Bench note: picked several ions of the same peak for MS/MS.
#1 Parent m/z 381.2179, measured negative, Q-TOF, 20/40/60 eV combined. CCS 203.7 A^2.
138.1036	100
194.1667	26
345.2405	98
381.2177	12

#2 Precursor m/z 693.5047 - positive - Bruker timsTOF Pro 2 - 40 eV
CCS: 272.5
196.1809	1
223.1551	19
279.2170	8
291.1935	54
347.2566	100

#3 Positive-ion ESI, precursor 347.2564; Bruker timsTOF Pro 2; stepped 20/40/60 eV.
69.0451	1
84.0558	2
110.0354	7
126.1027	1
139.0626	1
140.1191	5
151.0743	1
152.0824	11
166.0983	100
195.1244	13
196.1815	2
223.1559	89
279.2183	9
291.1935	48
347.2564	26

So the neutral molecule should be 346.2485 from 381.2179 as [M+Cl]-; 346.2487 from 693.5047 as [2M+H]+; 346.2491 from 347.2564 as [M+H]+.
FORMULA: C18H30N6O
FRAGMENTS: from the [2M+H]+ precursor, 347.2566 C18H31N6O+, 291.1935 C14H23N6O+, 279.2170 C15H27N4O+, 223.1551 C11H19N4O+
SMILES: CC(C)(C)c1cc(NC(=O)NCCCn2ccnc2)n(C(C)(C)C)n1
NAME: 3-(1,3-di-tert-butyl-1H-pyrazol-5-yl)-1-[3-(1H-imidazol-1-yl)propyl]urea
